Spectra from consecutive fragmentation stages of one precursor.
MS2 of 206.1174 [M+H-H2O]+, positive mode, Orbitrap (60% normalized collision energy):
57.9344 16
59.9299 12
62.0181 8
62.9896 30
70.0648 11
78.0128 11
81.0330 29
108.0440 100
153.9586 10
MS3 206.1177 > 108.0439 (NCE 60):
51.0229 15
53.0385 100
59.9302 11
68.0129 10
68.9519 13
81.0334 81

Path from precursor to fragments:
C12H16NO2+ -(C6H10O)-> C6H6NO+
Candidate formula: C12H17NO3
What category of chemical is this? Anilides
Propose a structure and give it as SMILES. CCOc1ccc(NC(=O)CC(C)O)cc1
Exam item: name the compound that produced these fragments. Bucetin
